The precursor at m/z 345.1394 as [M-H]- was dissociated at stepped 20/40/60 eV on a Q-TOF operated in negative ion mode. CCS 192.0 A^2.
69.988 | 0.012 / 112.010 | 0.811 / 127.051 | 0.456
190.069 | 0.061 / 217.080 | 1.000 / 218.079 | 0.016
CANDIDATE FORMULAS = C25H18N2 (-0.9 ppm), C17H22N4O2S (+1.0 ppm), C10H22N10S2 (-1.0 ppm), C19H23ClN2O2 (+5.4 ppm), C9H21ClF2N8O2 (+6.6 ppm); 68 CHNOPSFCl formulas within 10 ppm
FORMULA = C17H22N4O2S
PRECURSOR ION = C17H21N4O2S-
FRAGMENTS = 217.080 C12H13N2S-, 190.069 C11H12NS-, 127.051 C5H7N2O2-, 112.010 C4H4N2S-
GROUPS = amide, urea, benzene ring, thiazole
SMILES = CC(=O)NCCNC(=O)Nc1nc(C)c(Cc2cccc(C)c2)s1
